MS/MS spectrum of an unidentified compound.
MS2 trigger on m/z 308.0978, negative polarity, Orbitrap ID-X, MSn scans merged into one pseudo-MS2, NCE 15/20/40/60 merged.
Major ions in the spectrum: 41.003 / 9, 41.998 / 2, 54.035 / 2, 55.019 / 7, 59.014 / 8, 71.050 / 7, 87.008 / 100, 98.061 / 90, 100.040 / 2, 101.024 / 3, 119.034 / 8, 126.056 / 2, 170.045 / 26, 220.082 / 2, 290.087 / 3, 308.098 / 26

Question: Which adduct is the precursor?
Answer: [M-H]-
Question: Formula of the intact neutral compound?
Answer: C11H19NO9
Question: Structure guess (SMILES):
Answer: CC(=O)NC1C(O)CC(O)(C(=O)O)OC1C(O)C(O)CO
Question: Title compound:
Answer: N-acetylneuraminic acid
Question: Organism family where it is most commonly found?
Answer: Hominidae
